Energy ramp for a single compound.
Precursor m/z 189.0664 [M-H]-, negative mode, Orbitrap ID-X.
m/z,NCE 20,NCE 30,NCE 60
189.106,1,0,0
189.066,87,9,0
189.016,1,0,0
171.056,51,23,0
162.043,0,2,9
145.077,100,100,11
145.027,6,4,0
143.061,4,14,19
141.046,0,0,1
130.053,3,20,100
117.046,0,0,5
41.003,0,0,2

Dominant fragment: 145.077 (C9H9N2-) at low energy, 130.053 (C8H6N2-) at high energy.
fragments	171.056 C10H7N2O-; 145.077 C9H9N2-; 143.061 C9H7N2-; 130.053 C8H6N2-
formula	C10H10N2O2
name	Procodazole
smiles	O=C(O)CCc1nc2ccccc2[nH]1
